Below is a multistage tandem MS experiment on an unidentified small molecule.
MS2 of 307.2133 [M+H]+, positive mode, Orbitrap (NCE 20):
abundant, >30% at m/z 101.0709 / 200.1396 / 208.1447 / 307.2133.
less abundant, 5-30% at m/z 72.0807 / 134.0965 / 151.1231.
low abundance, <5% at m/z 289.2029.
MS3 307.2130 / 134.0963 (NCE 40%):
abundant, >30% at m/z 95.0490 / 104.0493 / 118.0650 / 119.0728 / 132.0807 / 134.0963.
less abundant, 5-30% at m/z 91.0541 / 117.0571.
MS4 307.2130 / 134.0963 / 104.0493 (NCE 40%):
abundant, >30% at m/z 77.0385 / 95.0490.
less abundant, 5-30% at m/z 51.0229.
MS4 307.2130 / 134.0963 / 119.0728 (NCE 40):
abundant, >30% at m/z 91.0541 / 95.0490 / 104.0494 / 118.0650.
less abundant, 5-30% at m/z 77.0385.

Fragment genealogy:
C16H27N4O2+, minus C7H15N3O2 gives C9H12N+, minus C2H6 gives C7H6N+
C16H27N4O2+, minus C7H15N3O2 gives C9H12N+, minus CH3 gives C8H9N+
Determine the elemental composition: C16H26N4O2. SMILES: CC(C)C(N)C(=O)NCC(=O)NCCN(C)c1ccccc1.
